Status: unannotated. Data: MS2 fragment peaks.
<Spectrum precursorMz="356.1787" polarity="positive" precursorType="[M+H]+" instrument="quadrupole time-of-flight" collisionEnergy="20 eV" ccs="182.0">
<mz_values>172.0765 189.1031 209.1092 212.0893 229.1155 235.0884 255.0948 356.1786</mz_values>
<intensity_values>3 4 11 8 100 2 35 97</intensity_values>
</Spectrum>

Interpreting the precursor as [M+H]+ gives M = 356.1787 - 1.0073, i.e. 355.1714 Da.
Formula: C17H23F2N3O3, +1.9 ppm, RDBE 7 (one of 47 candidates at 10 ppm).
Formulas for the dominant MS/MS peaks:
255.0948 C12H13F2N2O2+, loss of C5H11NO
229.1155 C11H15F2N2O+, loss of C6H9NO2
212.0893 C11H12F2NO+, loss of C6H12N2O2
Interpreted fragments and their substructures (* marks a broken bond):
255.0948 *C(=O)NC1CCN(c2ccccc2OC(F)F)C1
229.1155 *NC1CCN(c2ccccc2OC(F)F)C1
212.0893 *C1CCN(c2ccccc2OC(F)F)C1
Everything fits C1CN(c2ccccc2OC(F)F)CC1NC(=O)NC1CCOCC1, a C17H23F2N3O3 molecule.
